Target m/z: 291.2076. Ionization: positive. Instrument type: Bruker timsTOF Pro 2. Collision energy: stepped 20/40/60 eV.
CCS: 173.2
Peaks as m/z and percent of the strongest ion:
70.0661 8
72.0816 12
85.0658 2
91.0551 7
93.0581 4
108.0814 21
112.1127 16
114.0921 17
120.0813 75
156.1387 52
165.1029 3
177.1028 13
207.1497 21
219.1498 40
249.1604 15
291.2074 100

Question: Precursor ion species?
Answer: [M+H]+
Question: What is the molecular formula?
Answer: C17H26N2O2
Question: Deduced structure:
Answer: Cc1ccc(NC(=O)CN(C(C)C)C2CCOCC2)cc1
